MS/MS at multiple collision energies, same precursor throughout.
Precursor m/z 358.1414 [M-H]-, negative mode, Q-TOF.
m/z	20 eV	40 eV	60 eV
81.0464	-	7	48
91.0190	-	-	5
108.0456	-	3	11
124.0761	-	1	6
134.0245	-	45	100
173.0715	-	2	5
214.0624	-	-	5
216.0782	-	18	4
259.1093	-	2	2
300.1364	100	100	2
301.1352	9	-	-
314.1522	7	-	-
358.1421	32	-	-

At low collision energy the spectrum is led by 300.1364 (C16H18N3O3-); at high energy, 134.0245 (C7H4NO2-) takes over.
Which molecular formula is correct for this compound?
C18H21N3O5
What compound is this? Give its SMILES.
Cc1cc(C(=O)Nc2cccc(OCC(=O)O)c2)n(C2CCOCC2)n1
